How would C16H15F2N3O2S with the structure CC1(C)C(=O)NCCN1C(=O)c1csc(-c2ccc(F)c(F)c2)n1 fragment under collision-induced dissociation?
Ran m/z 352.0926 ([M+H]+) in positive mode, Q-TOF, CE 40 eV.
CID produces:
strong (>30%): 223.0146 [C10H5F2N2S+] 224.0003 267.0406 [C12H9F2N2OS+]
medium (5-30%): 112.0760 [C6H10NO+] 196.0036 [C9H4F2NS+] 266.0560 [C12H10F2N3S+]
weak (<5%): 152.0313 242.0097
Ion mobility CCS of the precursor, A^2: 180.4
